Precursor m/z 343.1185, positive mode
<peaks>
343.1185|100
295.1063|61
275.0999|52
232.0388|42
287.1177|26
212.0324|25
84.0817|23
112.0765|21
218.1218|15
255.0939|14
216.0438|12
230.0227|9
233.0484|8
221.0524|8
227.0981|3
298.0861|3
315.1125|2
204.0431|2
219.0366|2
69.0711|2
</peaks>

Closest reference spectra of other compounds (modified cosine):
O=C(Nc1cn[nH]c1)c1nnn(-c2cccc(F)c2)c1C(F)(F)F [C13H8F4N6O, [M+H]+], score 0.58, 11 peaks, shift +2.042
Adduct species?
[M+H]+
Formulas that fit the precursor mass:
C20H22OS2 (0.0 ppm), C15H15ClN8 (+1.2 ppm), C15H14F4N4O (+2.5 ppm), C14H19ClF4N2O (-2.9 ppm), C17H17F3O4 (+9.7 ppm); 80 CHNOPSFCl formulas within 10 ppm
Formula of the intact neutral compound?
C15H14F4N4O
Major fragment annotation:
112.0765 C6H10NO+, 84.0817 C5H10N+
Which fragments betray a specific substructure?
84.0817 = tetrahydropyridinium (piperidine type)
Output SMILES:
O=C(c1nnn(-c2ccc(F)cc2)c1C(F)(F)F)N1CCCCC1
Instrument:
Bruker timsTOF Pro 2
CE:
20 eV
CCS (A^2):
170.6
